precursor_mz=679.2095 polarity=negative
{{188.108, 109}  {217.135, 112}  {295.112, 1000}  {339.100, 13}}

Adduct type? [2M-H]-. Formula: C15H20N2O5S. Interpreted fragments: 295.112 C14H19N2O3S-; 217.135 C13H17N2O-; 188.108 C12H14NO-. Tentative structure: N(C(=O)C1CCCN(S(C)(=O)=O)C1)C(C(=O)O)c1ccccc1. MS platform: Bruker timsTOF Pro 2. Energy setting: 40 eV. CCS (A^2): 250.8.
